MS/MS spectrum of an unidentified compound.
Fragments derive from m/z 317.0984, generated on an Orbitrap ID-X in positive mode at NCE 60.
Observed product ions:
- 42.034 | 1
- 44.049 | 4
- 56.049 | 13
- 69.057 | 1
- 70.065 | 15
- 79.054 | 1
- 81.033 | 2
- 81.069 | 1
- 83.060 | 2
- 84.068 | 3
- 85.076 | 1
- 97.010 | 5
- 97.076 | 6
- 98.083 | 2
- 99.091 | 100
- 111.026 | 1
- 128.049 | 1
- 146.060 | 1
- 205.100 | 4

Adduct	[M+H]+
Formula	C13H20N2O3S2
Smiles	c1ccsc1C(=O)CN1CCN(S(=O)(=O)CCC)CC1
